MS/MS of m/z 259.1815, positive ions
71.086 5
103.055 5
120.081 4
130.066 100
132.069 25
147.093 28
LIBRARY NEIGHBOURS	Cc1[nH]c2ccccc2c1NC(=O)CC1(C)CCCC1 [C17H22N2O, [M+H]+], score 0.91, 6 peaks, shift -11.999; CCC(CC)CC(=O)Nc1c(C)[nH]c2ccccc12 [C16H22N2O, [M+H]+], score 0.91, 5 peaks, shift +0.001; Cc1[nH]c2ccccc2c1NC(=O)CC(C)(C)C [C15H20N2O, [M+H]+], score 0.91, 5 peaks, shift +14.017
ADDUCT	[M+H]+
FORMULA	C16H22N2O
FRAGMENTS	147.093 C9H11N2+; 132.069 C8H8N2+; 130.066 C9H8N+; 71.086 C5H11+
SMILES	c1(C)[nH]c2ccccc2c1NC(=O)CC(C)(C)CC
INSTRUMENT	Bruker timsTOF Pro 2
COLLISION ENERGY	40 eV
CCS	164.5
